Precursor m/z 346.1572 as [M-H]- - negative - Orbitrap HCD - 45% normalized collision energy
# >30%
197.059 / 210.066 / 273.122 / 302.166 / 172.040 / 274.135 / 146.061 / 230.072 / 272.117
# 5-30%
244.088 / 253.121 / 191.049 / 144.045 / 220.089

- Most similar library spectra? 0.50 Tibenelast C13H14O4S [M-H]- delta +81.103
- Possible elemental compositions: C18H22FN3O3 (-0.1 ppm), C10H26FN5O5S (+1.8 ppm), C13H26ClN7S (-4.1 ppm), C11H19F2N9O2 (+4.3 ppm); 25 CHNOPSFCl formulas within 5 ppm
- Best-fit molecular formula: C18H22FN3O3
- Can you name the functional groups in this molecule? carboxylic acid, aniline nitrogen, benzene ring, pyridine, aryl fluoride
- Structural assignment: CCn1cc(C(=O)O)c(=O)c2c(N)c(F)c(NC3CCCCC3)cc21
